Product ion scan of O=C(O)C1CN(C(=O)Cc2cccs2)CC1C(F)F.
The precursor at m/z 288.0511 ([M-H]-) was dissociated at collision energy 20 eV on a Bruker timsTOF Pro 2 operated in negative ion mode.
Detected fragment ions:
|Peak|peak_mz|Int.|assignment|
|---:|---:|---:|---:|
|1|97.0108|4||
|2|122.0066|14|C6H4NS-|
|3|124.0400|2|C6H6NO2-|
|4|144.0464|19|C6H7FNO2-|
|5|164.0527|100|C6H8F2NO2-|
|6|204.0480|2|C8H8F2NO3-|
|7|224.0550|13|C11H11FNOS-|
|8|288.0506|13|C12H12F2NO3S-|
